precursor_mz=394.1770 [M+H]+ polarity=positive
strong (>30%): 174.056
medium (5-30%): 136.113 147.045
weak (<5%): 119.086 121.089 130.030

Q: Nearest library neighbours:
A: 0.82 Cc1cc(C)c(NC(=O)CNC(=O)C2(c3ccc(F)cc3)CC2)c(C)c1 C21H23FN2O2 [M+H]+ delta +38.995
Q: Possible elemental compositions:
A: C22H23N3O4 (+2.2 ppm), C20H20FN7O (-4.1 ppm), C18H27F3NO3P (+4.2 ppm); 100 CHNOPSFCl formulas within 10 ppm
Q: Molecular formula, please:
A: C22H23N3O4
Q: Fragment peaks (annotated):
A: 174.056 C10H8NO2+; 136.113 C9H14N+
Q: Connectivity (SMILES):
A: Cc1cc(C)c(NC(=O)CNC(=O)C(C)N2C(=O)c3ccccc3C2=O)c(C)c1
Q: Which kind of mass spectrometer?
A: Bruker timsTOF Pro 2
Q: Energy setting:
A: 40 eV
Q: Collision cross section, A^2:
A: 195.0
